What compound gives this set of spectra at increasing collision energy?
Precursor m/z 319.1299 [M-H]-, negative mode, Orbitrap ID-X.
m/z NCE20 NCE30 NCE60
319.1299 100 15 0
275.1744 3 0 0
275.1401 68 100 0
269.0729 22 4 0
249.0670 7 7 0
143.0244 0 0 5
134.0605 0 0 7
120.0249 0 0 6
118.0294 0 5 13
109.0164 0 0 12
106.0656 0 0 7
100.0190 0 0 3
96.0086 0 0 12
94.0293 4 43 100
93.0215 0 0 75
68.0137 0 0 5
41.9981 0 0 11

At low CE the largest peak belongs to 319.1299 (C16H19N2O5-); by high CE, 94.0293 (C5H4NO-) is largest.
Question: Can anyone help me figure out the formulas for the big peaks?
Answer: 275.1401 C15H19N2O3-, 118.0294 C7H4NO-, 109.0164 C5H3NO2-, 96.0086 C4H2NO2-, 94.0293 C5H4NO-, 93.0215 C5H3NO-, 41.9981 CNO-
Question: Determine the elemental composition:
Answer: C16H20N2O5
Question: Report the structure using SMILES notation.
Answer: C1(Oc2cc(C(=O)N3CCCC(C(=O)O)C3)ccn2)CCOC1
